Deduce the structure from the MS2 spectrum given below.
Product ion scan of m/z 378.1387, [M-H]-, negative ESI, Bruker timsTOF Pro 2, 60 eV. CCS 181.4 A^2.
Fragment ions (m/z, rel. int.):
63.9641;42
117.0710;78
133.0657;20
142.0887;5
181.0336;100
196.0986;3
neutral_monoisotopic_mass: 379.1453
What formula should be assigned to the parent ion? C19H24NO5S-
For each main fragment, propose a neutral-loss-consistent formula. 181.0336 C9H9O2S-, 142.0887 C7H12NO2-, 133.0657 C9H9O-, 117.0710 C9H9-, 63.9641 O2S-
m/z 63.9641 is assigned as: O2S-
What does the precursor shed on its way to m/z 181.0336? C10H15NO3
Which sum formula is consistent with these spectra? C19H25NO5S
Unsaturation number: 8
Which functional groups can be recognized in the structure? carboxylic acid, amide, sulfone, benzene ring, piperidine
Enter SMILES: CC1(C(=O)O)CCN(C(=O)CCS(=O)(=O)c2ccc3c(c2)CCC3)CC1
Molecule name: 1-[3-(2,3-dihydro-1H-indene-5-sulfonyl)propanoyl]-4-methylpiperidine-4-carboxylic acid
